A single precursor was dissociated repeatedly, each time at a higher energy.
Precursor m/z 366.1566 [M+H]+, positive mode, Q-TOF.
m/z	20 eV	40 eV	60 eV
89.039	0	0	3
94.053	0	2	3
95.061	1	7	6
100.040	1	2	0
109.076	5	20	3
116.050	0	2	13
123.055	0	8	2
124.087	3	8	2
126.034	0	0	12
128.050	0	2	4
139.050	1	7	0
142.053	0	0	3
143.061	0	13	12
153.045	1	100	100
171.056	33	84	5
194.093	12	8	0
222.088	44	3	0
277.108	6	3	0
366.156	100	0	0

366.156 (C19H20N5O3+) is most intense at low collision energy but is overtaken by 153.045 (C10H5N2+) at high collision energy.
{"fragments": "222.088 C10H12N3O3+; 194.093 C9H12N3O2+; 171.056 C10H7N2O+; 153.045 C10H5N2+; 143.061 C9H7N2+; 126.034 C9H4N+; 116.050 C8H6N+; 109.076 C6H9N2+", "formula": "C19H19N5O3", "smiles": "c12c(C#N)cccc1N(C(=O)C1OCC(=O)N(C)C1c1cnn(C)c1)CC2"}
